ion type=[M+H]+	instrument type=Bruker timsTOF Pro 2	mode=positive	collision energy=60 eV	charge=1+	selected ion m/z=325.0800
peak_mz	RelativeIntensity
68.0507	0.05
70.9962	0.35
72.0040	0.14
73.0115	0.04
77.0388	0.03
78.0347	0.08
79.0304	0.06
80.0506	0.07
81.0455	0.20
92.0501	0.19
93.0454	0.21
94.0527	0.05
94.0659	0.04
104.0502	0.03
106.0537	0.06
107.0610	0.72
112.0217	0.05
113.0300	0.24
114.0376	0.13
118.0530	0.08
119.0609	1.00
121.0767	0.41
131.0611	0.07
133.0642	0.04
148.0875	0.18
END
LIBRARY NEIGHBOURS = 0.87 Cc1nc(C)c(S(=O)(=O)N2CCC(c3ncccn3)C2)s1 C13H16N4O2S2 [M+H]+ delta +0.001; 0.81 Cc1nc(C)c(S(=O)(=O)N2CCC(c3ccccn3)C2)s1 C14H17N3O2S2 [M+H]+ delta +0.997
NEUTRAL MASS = 324.0715
FORMULA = C13H16N4O2S2
FRAGMENTS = 121.0767 C7H9N2+; 119.0609 C7H7N2+; 107.0610 C6H7N2+
SMILES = Cc1nc(C)c(S(=O)(=O)N2CCC(c3cnccn3)C2)s1
